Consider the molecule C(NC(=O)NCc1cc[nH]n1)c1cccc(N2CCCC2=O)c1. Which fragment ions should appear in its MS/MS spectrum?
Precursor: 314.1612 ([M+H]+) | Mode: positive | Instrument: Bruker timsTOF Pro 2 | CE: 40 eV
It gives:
strong (>30%): 81.0456 [C4H5N2+] 174.0920 [C11H12NO+]
medium (5-30%): 98.0718 [C4H8N3+] 146.0973 [C10H12N+]
Collision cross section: 169.1
